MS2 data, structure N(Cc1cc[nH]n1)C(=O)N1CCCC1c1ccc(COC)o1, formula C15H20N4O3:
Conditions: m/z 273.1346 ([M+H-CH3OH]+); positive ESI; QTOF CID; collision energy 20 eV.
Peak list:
m/e, Relative (%), Ion
107.050, 3, C7H7O+
121.066, 3, C8H9O+
133.066, 25, C9H9O+
150.093, 4, C9H12NO+
175.086, 5, C10H11N2O+
176.071, 100, C10H10NO2+
193.098, 18, C10H13N2O2+
215.093, 8, C11H11N4O+
231.124, 3, C12H15N4O+
273.135, 10, C14H17N4O2+
CCS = 154.1
